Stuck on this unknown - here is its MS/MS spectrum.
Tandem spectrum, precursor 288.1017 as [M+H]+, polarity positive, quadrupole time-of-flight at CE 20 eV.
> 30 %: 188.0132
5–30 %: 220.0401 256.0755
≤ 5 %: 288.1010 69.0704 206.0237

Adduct [M+H]+ -> M = 288.1017 - 1.0073 = 287.0944 Da
39 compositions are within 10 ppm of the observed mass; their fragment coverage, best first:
C11H14F5NO2 -0.2 ppm, 100%
C9H11F2N7O2 +0.7 ppm, 100%
C19H13NO2 -0.7 ppm, 100%
C11H17N3O4S +1.6 ppm, 100%
C12H10FN7O +4.7 ppm, 100%
On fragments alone C11H17N3O4S and C19H13NO2 are a draw. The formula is C11H17N3O4S (+1.6 ppm, RDBE 5).
Product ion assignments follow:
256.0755 C10H14N3O3S+, loss of methanol (CH4O)
220.0401 C6H10N3O4S+, loss of C5H8
188.0132 C5H6N3O3S+, loss of C6H12O
69.0704 C5H9+, loss of C6H9N3O4S
Everything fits methyl 5-[(1-cyclopropylethyl)(methyl)sulfamoyl]-1H-pyrazole-3-carboxylate, C11H17N3O4S, SMILES COC(=O)c1cc(S(=O)(=O)N(C)C(C)C2CC2)[nH]n1.
